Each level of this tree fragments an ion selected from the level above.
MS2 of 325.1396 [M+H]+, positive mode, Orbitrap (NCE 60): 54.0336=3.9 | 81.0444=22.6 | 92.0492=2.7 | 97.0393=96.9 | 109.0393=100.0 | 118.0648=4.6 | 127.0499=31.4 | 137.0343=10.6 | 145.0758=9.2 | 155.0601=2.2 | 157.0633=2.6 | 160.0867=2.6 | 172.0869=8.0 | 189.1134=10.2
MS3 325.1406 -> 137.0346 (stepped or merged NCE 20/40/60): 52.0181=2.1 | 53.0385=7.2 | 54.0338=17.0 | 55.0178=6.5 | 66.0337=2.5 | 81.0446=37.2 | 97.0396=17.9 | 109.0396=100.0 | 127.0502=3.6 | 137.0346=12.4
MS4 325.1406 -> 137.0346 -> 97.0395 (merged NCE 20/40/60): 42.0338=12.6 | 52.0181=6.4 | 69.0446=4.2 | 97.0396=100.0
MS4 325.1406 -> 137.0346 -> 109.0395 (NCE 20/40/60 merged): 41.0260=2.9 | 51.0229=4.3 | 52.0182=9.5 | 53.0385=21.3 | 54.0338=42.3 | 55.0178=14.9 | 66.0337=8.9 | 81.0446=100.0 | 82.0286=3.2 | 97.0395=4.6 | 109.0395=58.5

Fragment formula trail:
C16H17N6O2+ -(C10H12N4)-> C6H5N2O2+ -(C2O)-> C4H5N2O+
C16H17N6O2+ -(C10H12N4)-> C6H5N2O2+ -(CO)-> C5H5N2O+
Which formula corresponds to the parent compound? C16H16N6O2
Annotation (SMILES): n1(C)nccc1-c1cncc(CNC(=O)Cn2ncccc2=O)c1
